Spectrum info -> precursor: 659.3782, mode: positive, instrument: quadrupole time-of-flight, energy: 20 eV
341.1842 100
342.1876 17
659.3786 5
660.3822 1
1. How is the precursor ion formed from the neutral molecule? [2M+Na]+
2. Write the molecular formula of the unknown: C18H26N2O3
3. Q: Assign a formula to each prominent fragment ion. 341.1842 C18H26N2NaO3+
